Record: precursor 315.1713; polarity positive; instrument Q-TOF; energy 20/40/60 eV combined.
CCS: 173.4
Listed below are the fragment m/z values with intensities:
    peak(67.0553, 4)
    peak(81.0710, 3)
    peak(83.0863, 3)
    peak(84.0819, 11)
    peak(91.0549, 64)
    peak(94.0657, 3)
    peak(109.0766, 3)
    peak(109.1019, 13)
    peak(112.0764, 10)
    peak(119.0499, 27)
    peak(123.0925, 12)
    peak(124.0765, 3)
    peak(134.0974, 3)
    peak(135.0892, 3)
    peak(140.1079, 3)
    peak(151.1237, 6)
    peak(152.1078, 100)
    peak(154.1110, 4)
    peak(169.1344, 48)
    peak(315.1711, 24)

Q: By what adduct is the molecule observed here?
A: [M+H]+
Q: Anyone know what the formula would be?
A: C18H22N2O3
Q: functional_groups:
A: benzene ring
Q: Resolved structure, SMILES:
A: CC(C)(C)C1OCCC1c1noc(C2Cc3ccccc3O2)n1
Q: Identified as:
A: rac-3-[(2R,3S)-2-tert-butyloxolan-3-yl]-5-(2,3-dihydro-1-benzofuran-2-yl)-1,2,4-oxadiazole
